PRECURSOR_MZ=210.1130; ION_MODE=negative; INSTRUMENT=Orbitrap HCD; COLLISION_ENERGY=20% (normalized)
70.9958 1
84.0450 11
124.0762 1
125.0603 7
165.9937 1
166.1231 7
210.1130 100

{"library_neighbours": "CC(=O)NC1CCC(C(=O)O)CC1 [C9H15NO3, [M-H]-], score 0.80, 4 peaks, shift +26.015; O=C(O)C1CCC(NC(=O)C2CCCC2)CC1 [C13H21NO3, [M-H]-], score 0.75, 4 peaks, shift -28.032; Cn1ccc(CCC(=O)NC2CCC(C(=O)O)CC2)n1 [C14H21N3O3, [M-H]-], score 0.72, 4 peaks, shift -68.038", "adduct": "[M-H]-", "neutral_mass": "211.1208", "formula": "C11H17NO3", "fragments": "166.1231 C10H16NO-; 125.0603 C7H9O2-; 84.0450 C4H6NO-", "neutral_losses": "CO2 (carbon dioxide) to 166.1231", "smiles": "O=C(O)C1CCC(NC(=O)C2CC2)CC1"}
